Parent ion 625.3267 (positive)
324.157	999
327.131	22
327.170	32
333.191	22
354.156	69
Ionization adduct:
[2M+Na]+
What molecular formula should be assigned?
C18H23NO3
Fragment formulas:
324.157 C18H23NNaO3+
Instrument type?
Bruker timsTOF Pro 2
Which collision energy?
40 eV
CCS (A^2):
258.8
